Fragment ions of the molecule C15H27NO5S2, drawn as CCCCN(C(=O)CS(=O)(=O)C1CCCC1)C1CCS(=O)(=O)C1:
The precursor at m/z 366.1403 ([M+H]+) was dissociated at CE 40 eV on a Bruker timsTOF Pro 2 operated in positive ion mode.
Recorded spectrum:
69.0702	77
112.1130	770
119.0170	211
136.0436	322
168.1393	122
174.0592	221
192.1060	999
216.1056	142
Ion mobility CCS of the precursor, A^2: 183.5
